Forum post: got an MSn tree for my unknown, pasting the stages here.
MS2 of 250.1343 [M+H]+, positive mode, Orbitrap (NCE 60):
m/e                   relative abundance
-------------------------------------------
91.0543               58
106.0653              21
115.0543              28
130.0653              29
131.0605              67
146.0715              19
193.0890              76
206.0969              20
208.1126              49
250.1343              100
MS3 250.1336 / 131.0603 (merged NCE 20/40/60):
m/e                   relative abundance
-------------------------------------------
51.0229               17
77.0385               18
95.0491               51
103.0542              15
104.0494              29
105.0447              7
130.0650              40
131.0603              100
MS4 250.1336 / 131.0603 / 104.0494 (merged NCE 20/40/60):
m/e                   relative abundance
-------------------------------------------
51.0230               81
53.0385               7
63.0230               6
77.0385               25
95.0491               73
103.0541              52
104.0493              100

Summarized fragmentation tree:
C16H16N3+, minus C8H9N gives C8H7N2+, minus CHN gives C7H6N+
formula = C16H15N3
smiles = NC1=NCC2c3ccccc3Cc3ccccc3N12
name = epinastine
